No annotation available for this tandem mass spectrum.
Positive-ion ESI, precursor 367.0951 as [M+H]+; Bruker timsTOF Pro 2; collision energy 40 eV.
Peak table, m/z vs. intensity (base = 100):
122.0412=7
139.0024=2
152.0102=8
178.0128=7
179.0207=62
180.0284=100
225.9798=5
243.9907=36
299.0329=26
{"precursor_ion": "C17H20FN2O2S2+", "formula": "C17H19FN2O2S2", "rdbe": "9", "groups": "sulfonamide, benzene ring, thiazole, aryl fluoride", "smiles": "O=S(=O)(c1csc(-c2ccc(F)cc2)n1)N(C1CCCC1)C1CC1"}
